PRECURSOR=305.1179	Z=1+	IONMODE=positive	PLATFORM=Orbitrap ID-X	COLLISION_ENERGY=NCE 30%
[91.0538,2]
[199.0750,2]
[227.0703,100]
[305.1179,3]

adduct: [M+H]+
neutral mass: 304.1099
candidate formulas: C11H18FN4O3P (+1.9 ppm), C20H16O3 (+2.2 ppm), C8H16F4N6S (+4.3 ppm), C12H20F4O2S (-4.6 ppm), C8H11F3N10 (-4.6 ppm); 23 CHNOPSFCl formulas within 5 ppm
formula: C20H16O3
fragments: 227.0703 C14H11O3+
smiles: Cc1coc2cc3oc(=O)c(Cc4ccccc4)c(C)c3cc12
